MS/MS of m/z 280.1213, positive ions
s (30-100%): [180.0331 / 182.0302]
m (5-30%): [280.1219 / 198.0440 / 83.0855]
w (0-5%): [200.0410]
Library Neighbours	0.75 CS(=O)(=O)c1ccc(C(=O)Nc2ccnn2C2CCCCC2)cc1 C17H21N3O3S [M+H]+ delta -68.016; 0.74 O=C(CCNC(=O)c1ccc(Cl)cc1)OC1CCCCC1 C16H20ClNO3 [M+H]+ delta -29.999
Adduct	[M+H]+
Formula	C14H18ClN3O
Fragments	198.0440 C8H9ClN3O+, 180.0331 C8H7ClN3+, 83.0855 C6H11+
Groups	nitrile; pyridine; morpholine; aryl chloride
Smiles	CC(C)CC1COCCN1c1ncc(C#N)cc1Cl
Instrument	Bruker timsTOF Pro 2
Collision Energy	20 eV
Ccs	163.2
